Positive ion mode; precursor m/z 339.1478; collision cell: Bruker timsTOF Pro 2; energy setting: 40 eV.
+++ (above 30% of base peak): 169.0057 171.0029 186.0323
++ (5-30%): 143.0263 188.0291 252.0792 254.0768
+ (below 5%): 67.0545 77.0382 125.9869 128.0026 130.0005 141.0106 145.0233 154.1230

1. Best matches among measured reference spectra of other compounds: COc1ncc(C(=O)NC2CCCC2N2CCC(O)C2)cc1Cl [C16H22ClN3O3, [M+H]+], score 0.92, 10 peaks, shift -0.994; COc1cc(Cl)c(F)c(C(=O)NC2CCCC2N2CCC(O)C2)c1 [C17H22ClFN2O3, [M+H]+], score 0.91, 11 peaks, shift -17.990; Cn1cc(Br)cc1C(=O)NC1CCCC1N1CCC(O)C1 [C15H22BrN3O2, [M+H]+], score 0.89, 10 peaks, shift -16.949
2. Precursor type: [M+H]+
3. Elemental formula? C17H23ClN2O3
4. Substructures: amide; alcohol; methoxy; tertiary amine; benzene ring; pyrrolidine; aryl chloride
5. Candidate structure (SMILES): c1(Cl)cc(C(=O)NC2CCCC2N2CCC(O)C2)ccc1OC
6. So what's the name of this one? 3-chloro-N-[(1R,2S)-2-(3-hydroxypyrrolidin-1-yl)cyclopentyl]-4-methoxybenzamide
